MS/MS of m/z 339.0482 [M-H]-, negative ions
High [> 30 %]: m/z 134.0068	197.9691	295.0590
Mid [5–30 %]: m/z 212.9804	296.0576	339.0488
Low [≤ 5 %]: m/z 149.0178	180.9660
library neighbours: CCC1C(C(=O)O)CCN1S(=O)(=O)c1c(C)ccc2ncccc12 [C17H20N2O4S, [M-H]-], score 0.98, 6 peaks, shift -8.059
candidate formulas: C14H16N2O4S2 (+1.0 ppm), C11H17FN2O5S2 (-2.4 ppm), C12H13N4O6P (-5.3 ppm), C14H10F6O3 (+6.1 ppm), C14H17ClN4S2 (-8.4 ppm); 119 CHNOPSFCl formulas within 10 ppm
formula: C14H16N2O4S2
smiles: CCC1C(C(=O)O)CCN1S(=O)(=O)c1cnc2ccsc2c1
instrument: Bruker timsTOF Pro 2
collision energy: 20/40/60 eV combined
ccs: 174.3
